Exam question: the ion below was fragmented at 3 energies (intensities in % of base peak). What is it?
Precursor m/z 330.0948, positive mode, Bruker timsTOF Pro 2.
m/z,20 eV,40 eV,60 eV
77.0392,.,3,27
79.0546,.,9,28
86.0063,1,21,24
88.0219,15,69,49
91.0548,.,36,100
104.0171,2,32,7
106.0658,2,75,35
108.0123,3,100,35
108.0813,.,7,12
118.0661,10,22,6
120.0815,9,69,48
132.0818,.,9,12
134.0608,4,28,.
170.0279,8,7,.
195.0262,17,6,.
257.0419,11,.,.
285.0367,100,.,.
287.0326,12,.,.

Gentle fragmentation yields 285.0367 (C11H13N2O3S2+) as the main ion, while stronger fragmentation makes 91.0548 (C7H7+) the main ion.
Precursor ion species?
[M+H]+
Assigned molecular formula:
C13H19N3O3S2
SMILES:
Cc1cccc(NC(=O)C2CSCN2S(=O)(=O)N(C)C)c1
